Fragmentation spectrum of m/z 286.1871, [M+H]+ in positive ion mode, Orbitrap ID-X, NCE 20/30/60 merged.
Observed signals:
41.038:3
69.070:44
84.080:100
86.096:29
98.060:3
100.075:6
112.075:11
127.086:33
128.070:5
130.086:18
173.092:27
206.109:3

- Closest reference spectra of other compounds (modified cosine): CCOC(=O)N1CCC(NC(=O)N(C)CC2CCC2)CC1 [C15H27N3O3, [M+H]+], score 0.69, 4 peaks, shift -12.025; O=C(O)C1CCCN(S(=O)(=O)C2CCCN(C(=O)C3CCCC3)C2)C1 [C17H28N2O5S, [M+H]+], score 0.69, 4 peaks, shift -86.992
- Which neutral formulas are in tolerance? C10H25F2N5S (-0.2 ppm), C12H23N5O3 (-0.9 ppm), C7H24ClN9O (+2.1 ppm); 4 CHNOPSFCl formulas within 5 ppm
- Chemical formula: C12H23N5O3
- Assigned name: DiZPK
- What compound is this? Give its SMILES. O=C(O)C(N)CCCCNC(=O)NCCCC1(C)N=N1
